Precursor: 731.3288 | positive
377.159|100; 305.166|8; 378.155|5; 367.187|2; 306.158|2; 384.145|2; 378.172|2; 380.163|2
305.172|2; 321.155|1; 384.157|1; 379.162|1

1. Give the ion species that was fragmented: [2M+Na]+
2. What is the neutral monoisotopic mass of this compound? 354.1692
3. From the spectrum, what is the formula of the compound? C19H22N4O3
4. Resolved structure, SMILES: O=C(O)c1cn(C2CCN(C(=O)c3ccc(C4CCC4)cc3)CC2)nn1
5. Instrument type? Bruker timsTOF Pro 2
6. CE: 20 eV
7. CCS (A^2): 272.7
